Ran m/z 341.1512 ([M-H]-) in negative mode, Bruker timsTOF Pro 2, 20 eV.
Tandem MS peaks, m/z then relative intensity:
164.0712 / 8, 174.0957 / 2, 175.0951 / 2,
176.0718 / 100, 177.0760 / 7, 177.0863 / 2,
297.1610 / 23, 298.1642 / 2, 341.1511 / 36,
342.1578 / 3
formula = C19H22N2O4
smiles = Cc1noc(C)c1C(C)CC(=O)N1Cc2ccccc2CC1C(=O)O
